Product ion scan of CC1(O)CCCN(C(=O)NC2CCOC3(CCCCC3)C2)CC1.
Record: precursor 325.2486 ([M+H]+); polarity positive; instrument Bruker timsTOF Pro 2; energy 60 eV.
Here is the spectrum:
67.0547 25
70.0658 20
77.0390 37
79.0545 36
81.0704 30
83.0859 58
88.0399 30
91.0548 35
93.0704 41
95.0860 55
96.0823 25
112.1124 100
